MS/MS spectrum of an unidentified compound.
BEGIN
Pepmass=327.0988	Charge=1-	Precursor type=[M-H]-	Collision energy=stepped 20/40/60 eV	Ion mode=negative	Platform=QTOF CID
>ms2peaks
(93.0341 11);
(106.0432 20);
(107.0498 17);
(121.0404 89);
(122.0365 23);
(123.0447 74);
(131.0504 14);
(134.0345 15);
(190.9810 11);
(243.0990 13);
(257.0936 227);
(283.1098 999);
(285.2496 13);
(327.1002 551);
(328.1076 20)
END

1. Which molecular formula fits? C17H16N2O5
2. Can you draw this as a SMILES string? O=C(NCCc1ccc2c(c1)OCCO2)c1ccc(C(=O)O)nc1
3. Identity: 5-{[2-(2,3-dihydro-1,4-benzodioxin-6-yl)ethyl]carbamoyl}pyridine-2-carboxylic acid
